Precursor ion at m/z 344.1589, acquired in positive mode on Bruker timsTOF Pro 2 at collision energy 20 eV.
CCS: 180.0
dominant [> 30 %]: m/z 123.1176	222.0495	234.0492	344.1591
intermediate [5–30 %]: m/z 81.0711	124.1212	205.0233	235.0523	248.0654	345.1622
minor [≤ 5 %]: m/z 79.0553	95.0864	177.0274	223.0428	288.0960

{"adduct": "[M+H]+", "formula": "C16H20F3N3O2", "groups": "amide, trifluoromethyl", "smiles": "CC(C)C1N(C(=O)c2ccc(OCC(F)(F)F)nn2)CC12CCC2"}
